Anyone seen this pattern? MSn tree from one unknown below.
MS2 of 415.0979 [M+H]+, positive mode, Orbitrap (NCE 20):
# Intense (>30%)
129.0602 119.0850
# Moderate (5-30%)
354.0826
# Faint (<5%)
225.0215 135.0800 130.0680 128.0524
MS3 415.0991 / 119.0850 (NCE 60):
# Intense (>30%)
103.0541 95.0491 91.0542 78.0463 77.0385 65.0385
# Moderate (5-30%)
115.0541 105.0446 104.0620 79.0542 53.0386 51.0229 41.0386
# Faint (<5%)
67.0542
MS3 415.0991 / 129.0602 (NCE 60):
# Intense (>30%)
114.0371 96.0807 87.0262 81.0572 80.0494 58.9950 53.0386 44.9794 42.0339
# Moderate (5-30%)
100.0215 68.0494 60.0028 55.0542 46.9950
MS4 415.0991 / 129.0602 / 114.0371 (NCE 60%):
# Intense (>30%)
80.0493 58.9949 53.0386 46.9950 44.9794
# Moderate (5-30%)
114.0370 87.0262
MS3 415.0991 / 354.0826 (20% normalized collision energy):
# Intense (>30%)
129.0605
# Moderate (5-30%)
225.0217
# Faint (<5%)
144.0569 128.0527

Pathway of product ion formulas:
C17H23N2O6S2+, minus C8H12N2O6S2 gives C9H11+
C17H23N2O6S2+, minus C11H12NO6S gives C6H11NS+, minus CH3 gives C5H8NS+
C17H23N2O6S2+, minus CH3NO2 gives C16H20NO4S2+
- Provide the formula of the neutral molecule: C17H22N2O6S2
- Predicted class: Benzene and substituted derivatives
- Assigned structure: CC1(C)SCCN(S(=O)(=O)c2ccc(OCC#CCO)cc2)C1C(=O)NO
- What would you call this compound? Apratastat
